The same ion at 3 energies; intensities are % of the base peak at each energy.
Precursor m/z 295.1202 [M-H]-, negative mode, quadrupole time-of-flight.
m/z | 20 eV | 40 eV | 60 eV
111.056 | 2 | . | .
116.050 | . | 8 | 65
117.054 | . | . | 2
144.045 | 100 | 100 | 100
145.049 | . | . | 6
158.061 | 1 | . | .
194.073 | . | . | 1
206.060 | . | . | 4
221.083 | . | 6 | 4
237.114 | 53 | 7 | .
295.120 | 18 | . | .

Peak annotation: 237.114 C14H13N4-; 144.045 C9H6NO-; 116.050 C8H6N-
Deduce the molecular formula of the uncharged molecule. C16H16N4O2
Output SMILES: Cc1cc(NC(=O)COc2cnc3ccccc3c2)n(C)n1
